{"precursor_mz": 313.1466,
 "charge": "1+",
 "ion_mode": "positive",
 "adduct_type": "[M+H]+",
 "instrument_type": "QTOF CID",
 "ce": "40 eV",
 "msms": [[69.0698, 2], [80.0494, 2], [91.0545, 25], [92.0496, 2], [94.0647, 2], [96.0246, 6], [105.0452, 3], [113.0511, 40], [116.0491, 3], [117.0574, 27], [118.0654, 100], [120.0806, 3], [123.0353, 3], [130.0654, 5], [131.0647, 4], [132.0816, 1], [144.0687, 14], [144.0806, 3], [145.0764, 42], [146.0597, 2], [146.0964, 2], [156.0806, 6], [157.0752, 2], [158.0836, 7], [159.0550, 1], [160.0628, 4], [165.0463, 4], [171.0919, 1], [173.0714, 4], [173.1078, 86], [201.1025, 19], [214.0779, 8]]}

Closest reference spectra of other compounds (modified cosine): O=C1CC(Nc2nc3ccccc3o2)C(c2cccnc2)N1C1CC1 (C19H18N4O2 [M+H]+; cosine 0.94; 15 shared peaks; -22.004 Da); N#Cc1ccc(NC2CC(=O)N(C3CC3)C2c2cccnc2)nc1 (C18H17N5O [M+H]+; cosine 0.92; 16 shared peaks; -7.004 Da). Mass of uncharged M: 312.1386. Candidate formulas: C14H18F2N4O2 (-1.5 ppm), C17H17FN4O (+2.2 ppm), C11H19F3N4O3 (-5.1 ppm), C10H14F2N10 (+7.1 ppm); 35 CHNOPSFCl formulas within 10 ppm. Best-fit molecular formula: C17H17FN4O. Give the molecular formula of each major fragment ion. 173.1078 C11H13N2+, 145.0764 C9H9N2+, 118.0654 C8H8N+. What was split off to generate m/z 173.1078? C6H5FN2O. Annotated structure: O=C1CC(Nc2ncccc2F)C(c2cccnc2)N1C1CC1.
